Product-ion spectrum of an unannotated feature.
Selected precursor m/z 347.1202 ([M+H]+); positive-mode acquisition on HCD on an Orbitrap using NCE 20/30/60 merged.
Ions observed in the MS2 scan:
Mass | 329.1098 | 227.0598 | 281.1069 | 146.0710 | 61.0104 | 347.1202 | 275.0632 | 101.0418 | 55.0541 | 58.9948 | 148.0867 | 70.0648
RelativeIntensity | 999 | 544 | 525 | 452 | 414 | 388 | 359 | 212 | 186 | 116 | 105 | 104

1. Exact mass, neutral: 346.1133
2. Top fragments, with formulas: 329.1098 C13H21N4O2S2+, 281.1069 C12H17N4O2S+, 227.0598 C8H11N4O2S+
3. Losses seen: H2O (water) to 329.1098
4. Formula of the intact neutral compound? C13H22N4O3S2
5. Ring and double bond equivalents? 5
6. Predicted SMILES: CSCC(C)(O)CNc1ccc(S(=O)(=O)NCC2CC2)nn1
7. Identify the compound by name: N-(cyclopropylmethyl)-6-{[2-hydroxy-2-methyl-3-(methylsulfanyl)propyl]amino}pyridazine-3-sulfonamide
